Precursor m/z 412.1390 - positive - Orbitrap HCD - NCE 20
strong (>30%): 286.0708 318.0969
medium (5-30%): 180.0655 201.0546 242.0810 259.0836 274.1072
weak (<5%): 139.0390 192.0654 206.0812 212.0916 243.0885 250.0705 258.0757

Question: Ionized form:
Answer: [M+H]+
Question: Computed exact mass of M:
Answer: 411.1318
Question: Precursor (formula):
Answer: C22H22NO7+
Question: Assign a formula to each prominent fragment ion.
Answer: 318.0969 C16H16NO6+, 286.0708 C15H12NO5+, 242.0810 C14H12NO3+
Question: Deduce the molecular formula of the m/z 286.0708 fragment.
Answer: C15H12NO5+
Question: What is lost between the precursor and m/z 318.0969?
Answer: C6H6O
Question: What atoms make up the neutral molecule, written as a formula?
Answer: C22H21NO7
Question: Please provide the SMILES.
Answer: O(Cc1occc1C(=O)Nc1cc(OC)c(OC)cc1C(=O)OC)c1ccccc1
